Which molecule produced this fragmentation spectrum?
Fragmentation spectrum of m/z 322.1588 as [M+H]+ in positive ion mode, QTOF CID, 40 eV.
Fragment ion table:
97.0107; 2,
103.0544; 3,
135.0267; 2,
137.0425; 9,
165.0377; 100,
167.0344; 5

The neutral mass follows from [M+H]+ as 322.1588 - 1.0073 = 321.1515 Da.
Got 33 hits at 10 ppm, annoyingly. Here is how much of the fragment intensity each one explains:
C16H23N3O2S +1.3 ppm, 96%
C9H20FN9OS +6.1 ppm, 96%
C18H21F2NO2 -7.8 ppm, 96%
C12H19N9S +9.7 ppm, 96%
The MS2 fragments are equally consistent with C16H23N3O2S and with C12H19N9S; C16H23N3O2S is the formula (+1.3 ppm, RDBE 7).
Identify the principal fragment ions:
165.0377 C9H9OS+, loss of C7H15N3O
137.0425 C8H9S+, loss of C8H15N3O2
Correct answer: NC(=O)CN1CCCN(C(=O)c2csc3c2CCCC3)CC1 with formula C16H23N3O2S
